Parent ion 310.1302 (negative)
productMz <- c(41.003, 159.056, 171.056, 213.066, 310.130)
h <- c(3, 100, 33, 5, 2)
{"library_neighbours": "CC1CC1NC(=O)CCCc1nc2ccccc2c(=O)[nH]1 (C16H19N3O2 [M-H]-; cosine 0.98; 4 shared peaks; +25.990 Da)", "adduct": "[M-H]-", "formula": "C16H17N5O2", "smiles": "Cn1cc(NC(=O)CCCc2nc(=O)c3ccccc3[nH]2)cn1", "instrument": "Orbitrap ID-X", "collision_energy": "NCE 45%"}
